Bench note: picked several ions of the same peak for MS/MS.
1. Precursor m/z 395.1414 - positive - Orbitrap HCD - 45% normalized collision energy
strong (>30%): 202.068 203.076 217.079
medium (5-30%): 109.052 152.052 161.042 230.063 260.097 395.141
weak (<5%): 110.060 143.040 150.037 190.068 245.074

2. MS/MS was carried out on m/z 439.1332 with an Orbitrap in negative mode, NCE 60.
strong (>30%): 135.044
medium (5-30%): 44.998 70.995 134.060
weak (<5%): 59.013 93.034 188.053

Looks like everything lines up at 394.1341 from 395.1414 as [M+H]+, 394.1350 from 439.1332 as [M+HCOO]- neutral.
State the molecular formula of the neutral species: C22H22N2O3S
Fragment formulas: from the [M+H]+ precursor, 260.097 C14H16N2OS+; 230.063 C13H12NOS+; 217.079 C12H13N2S+; 203.076 C12H13NS+; 202.068 C12H12NS+
Candidate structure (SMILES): CC(=O)c1ccc(OCC(=O)NCc2sc(-c3ccccc3C)nc2C)cc1
